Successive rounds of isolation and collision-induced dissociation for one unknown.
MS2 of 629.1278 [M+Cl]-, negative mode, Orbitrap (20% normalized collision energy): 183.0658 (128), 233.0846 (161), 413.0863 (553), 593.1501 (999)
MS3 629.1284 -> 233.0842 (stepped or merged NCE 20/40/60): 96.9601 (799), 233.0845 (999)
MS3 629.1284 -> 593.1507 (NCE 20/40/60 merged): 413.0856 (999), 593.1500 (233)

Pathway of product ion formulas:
C27H30ClO15- -(ClH)-> C27H29O15-
1. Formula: C27H30O15
2. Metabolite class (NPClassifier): Shikimates and Phenylpropanoids; Flavonoids; Flavones
3. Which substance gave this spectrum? Vicenin 2
4. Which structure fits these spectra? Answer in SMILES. O=c1cc(-c2ccc(O)cc2)oc2c(C3OC(CO)C(O)C(O)C3O)c(O)c(C3OC(CO)C(O)C(O)C3O)c(O)c12
